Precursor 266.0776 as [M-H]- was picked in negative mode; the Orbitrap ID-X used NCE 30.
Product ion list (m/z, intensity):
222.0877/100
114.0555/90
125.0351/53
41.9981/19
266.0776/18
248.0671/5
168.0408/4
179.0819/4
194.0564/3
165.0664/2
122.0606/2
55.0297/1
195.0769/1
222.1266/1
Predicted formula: C11H13N3O5
SMILES: c1(C(=O)N2CCCC2C(=O)O)c[nH]c(=O)n(C)c1=O
